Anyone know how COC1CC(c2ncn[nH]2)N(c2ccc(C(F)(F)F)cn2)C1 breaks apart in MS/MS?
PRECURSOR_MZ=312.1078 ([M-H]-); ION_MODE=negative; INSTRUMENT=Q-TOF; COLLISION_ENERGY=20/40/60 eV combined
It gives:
312.109[100.0](C13H13F3N5O-) 161.033[49.8](C6H4F3N2-) 280.082[29.2](C12H9F3N5-) 114.016[11.0] 94.010[7.5] 106.042[5.8](C5H4N3-) 138.067[5.5](C6H8N3O-) 123.044[2.8] 260.076[2.7] 240.070[2.1]
CCS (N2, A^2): 169.6
